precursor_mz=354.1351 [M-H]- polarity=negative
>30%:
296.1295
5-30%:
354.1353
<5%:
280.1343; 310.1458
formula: C20H21NO5
fragments: 310.1458 C19H20NO3-; 296.1295 C18H18NO3-
smiles: CN(C(=O)Cc1ccc2c(c1)CCCO2)c1ccc(OCC(=O)O)cc1
instrument: Bruker timsTOF Pro 2
collision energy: 20 eV
ccs: 180.9
